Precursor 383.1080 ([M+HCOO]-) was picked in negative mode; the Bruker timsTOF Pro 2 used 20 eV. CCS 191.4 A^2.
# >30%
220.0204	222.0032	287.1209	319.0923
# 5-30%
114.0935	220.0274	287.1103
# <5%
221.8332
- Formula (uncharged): C16H19FN2O3S
- SMILES: C(=O)(CS(=O)Cc1coc(-c2cccc(F)c2)n1)NCC(C)C
